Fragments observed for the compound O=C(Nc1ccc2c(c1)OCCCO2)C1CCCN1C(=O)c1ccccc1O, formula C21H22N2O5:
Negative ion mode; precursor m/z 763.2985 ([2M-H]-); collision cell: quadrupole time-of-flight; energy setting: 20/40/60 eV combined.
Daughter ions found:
144.046;0.06 190.089;0.06 261.127;0.29 381.144;1.00
Collision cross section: 259.6
